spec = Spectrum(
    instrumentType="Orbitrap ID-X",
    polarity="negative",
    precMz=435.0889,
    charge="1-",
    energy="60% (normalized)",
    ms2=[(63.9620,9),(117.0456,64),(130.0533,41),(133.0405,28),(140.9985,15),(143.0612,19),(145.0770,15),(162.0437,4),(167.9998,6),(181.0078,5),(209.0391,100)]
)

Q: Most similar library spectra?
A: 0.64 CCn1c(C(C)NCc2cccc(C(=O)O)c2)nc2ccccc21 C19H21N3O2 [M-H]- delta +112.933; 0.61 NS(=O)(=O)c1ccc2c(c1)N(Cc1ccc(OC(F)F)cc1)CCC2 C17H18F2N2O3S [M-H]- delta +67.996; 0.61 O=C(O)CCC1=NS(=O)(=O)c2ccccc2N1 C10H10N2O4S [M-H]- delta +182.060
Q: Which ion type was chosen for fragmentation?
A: [M-H]-
Q: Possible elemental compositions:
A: C18H25ClO8S (+0.7 ppm), C12H23ClF6N4S2 (+1.1 ppm), C19H21ClN4O4S (-2.4 ppm), C14H23F3N2O6S2 (+2.8 ppm), C15H23ClF2O10 (+3.2 ppm); 156 CHNOPSFCl formulas within 5 ppm
Q: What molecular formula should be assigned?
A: C19H21ClN4O4S
Q: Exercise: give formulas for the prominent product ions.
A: 209.0391 C9H9N2O2S-; 130.0533 C8H6N2-; 117.0456 C7H5N2-
Q: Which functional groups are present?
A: methoxy, aniline nitrogen, sulfonamide, urea, benzene ring, aryl chloride
Q: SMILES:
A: COc1ccc(Cl)cc1NC(=O)NCCN1c2ccccc2N(C2CC2)S1(=O)=O
